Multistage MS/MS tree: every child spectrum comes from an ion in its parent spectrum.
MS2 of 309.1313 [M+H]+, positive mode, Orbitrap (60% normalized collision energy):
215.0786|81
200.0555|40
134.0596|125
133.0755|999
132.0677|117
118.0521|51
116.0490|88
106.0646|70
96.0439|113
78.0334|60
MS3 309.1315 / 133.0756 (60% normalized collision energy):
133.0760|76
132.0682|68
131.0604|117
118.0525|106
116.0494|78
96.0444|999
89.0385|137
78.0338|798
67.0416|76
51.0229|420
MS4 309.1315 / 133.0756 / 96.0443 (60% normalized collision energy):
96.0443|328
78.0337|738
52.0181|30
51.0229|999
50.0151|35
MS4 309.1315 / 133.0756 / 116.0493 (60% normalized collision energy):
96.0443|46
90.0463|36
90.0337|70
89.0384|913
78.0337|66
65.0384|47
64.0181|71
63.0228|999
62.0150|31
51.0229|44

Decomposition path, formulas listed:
C15H16F3N4+, minus C7H7F3N2 gives C8H9N2+, minus H3N gives C8H6N+
{"formula": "C15H15F3N4", "smiles": "CN(c1ccc(C(F)(F)F)cn1)C1CN(c2ccccn2)C1"}
